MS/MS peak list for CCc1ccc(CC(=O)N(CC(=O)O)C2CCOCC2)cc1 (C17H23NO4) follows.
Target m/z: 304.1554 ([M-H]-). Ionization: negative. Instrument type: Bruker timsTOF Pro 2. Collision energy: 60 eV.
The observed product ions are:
{"mz": [130.0432, 145.0663, 158.0825],
 "h": [20, 6, 100]}
CCS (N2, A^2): 193.0
